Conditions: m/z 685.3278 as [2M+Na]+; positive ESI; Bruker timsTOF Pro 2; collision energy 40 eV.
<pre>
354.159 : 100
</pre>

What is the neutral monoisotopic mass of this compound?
331.1696
Chemical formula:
C18H22FN3O2
